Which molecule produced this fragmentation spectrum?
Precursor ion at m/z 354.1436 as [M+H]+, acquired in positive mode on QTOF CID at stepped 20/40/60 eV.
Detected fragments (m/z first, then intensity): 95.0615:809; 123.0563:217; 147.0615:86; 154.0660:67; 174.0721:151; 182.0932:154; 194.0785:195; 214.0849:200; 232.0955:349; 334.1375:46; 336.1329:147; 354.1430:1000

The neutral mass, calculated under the [M+H]+ assumption, is 354.1436 - 1.0073 = 353.1363 Da.
Only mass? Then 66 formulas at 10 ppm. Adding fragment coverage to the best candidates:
C12H16FN9O3 +0.9 ppm, 91%
C12H24FN5O2S2 +2.2 ppm, 78%
C17H18F3N3O2 +3.4 ppm, 91%
C10H21FN7O4P -3.8 ppm, 80%
C11H20FN5O7 +4.7 ppm, 78%
C17H18F3N3O2 and C12H16FN9O3 explain the fragments about equally well. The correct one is C17H18F3N3O2 (+3.4 ppm, RDBE 9).
Peak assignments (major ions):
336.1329 C17H17F3N3O+, loss of water (H2O)
334.1375 C17H18F2N3O2+, loss of hydrogen fluoride (FH)
232.0955 C11H13F3NO+, loss of C6H6N2O
214.0849 C11H11F3N+, loss of C6H8N2O2
182.0932 C8H12N3O2+, loss of C9H7F3
Fragment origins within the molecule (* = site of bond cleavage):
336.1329 *C1CC(c2ccccc2C(F)(F)F)N(C(=O)Cc2ccn(C)n2)C1
232.0955 *N1CC(O)CC1c1ccccc1C(F)(F)F
214.0849 *C1CC(c2ccccc2C(F)(F)F)N(*)C1
182.0932 *C(O)CN(*)C(=O)Cc1ccn(C)n1
Our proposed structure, Cn1ccc(CC(=O)N2CC(O)CC2c2ccccc2C(F)(F)F)n1, matches the formula C17H18F3N3O2.
Remember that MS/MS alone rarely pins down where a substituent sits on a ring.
